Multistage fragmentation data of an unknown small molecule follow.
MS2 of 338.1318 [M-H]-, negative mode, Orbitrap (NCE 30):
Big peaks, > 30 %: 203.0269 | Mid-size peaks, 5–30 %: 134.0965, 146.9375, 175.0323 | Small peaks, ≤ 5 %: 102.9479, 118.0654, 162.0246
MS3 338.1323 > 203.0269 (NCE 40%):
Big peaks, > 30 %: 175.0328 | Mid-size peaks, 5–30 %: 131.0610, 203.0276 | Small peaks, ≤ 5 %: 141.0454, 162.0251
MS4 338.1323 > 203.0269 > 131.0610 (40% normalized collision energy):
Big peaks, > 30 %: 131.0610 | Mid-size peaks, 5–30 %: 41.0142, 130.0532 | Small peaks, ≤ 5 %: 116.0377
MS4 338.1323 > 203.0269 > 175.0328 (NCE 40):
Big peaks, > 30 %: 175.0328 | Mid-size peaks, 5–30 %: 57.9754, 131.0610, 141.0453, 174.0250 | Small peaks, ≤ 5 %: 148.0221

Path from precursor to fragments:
C19H20N3OS- -(C9H13N)-> C10H7N2OS- -(C2OS)-> C8H7N2-
C19H20N3OS- -(C9H13N)-> C10H7N2OS- -(CO)-> C9H7N2S-
1. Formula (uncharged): C19H21N3OS
2. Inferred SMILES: c1ccccc1N(C(=O)CSc1nc2c(C)cccc2[nH]1)C(C)C
